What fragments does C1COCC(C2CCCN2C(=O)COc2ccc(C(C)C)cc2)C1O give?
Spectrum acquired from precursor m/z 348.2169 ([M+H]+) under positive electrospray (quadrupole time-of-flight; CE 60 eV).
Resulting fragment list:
91.0547	100	C7H7+
119.0866	36	C9H11+
107.0496	31	C7H7O+
117.0706	22	C9H9+
122.0961	20	C8H12N+
83.0736	20	C5H9N+
77.0391	19	C6H5+
79.0551	18	C6H7+
CCS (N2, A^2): 189.2
